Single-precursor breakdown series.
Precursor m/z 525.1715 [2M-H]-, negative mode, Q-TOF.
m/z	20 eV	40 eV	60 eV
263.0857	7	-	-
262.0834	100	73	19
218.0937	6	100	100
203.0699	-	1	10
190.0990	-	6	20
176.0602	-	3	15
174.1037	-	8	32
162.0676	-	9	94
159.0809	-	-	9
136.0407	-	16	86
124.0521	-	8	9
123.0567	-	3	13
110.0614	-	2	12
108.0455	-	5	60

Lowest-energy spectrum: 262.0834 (C12H12N3O4-) on top. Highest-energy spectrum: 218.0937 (C11H12N3O2-) on top.
{"fragments": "262.0834 C12H12N3O4-, 218.0937 C11H12N3O2-, 190.0990 C10H12N3O-, 174.1037 C10H12N3-, 136.0407 C7H6NO2-, 123.0567 C6H7N2O-, 110.0614 C6H8NO-, 108.0455 C6H6NO-", "formula": "C12H13N3O4", "smiles": "Cc1oc(CNC(=O)c2ccnn2C)cc1C(=O)O"}
